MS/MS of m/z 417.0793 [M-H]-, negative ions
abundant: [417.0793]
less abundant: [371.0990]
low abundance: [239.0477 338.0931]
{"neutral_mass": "418.0866", "formula": "C19H19ClN4O3S", "groups": "amide; aniline nitrogen; sulfonamide; benzene ring; pyrazole; aryl chloride", "smiles": "CC(NC(=O)c1cn[nH]c1-c1ccc(Cl)cc1)c1cccc(NS(C)(=O)=O)c1", "instrument": "Orbitrap ID-X", "collision_energy": "NCE 20%"}
